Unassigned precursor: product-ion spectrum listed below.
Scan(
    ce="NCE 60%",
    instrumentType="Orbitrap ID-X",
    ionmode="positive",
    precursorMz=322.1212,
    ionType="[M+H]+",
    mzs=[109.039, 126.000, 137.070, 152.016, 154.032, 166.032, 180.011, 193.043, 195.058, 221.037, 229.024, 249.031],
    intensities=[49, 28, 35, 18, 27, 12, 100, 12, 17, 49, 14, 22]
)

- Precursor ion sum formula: C15H20N3O3S+
- Assignment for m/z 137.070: C7H9N2O+
- Which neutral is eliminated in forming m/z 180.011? C7H14N2O
- Molecular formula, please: C15H19N3O3S
- In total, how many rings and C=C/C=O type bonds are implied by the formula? 8
- Identify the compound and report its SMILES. CCn1cc(C(=O)Nc2sc(C)c(C)c2C(=O)OC)c(C)n1
- What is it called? methyl 2-{[(1-ethyl-3-methyl-1H-pyrazol-4-yl)carbonyl]amino}-4,5-dimethyl-3-thiophenecarboxylate
